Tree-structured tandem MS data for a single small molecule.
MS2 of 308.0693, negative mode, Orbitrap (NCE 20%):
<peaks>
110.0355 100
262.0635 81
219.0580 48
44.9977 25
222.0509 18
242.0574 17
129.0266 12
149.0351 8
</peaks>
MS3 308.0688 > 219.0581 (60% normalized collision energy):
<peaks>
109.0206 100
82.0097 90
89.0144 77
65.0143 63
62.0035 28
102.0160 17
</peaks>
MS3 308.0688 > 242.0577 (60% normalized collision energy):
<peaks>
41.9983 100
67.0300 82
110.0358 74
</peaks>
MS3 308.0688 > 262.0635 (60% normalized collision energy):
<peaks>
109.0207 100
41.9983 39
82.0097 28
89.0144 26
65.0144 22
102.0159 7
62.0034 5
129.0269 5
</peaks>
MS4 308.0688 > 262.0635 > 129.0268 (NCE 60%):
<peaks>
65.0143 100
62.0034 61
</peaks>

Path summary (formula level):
C10H12F2N3O6- -(C2H3NO3)-> C8H9F2N2O3-
C10H12F2N3O6- -(CH3FO2)-> C9H9FN3O4-
C10H12F2N3O6- -(CH2O2)-> C9H10F2N3O4- -(C4H7NO4)-> C5H3F2N2-
{"adduct": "[M+HCOO]-", "formula": "C9H11F2N3O4", "name": "gemcitabine", "smiles": "Nc1ccn(C2OC(CO)C(O)C2(F)F)c(=O)n1"}
